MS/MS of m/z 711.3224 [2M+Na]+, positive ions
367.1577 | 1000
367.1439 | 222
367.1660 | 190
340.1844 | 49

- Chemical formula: C18H24N4OS
- Instrument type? Bruker timsTOF Pro 2
- CE: 20 eV
- Collision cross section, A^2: 278.1
